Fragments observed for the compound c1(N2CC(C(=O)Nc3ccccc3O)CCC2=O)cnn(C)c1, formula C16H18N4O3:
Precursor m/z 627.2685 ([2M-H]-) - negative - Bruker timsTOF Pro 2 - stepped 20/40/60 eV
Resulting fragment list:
108.0450|21
172.0766|4
190.0871|11
313.1304|100
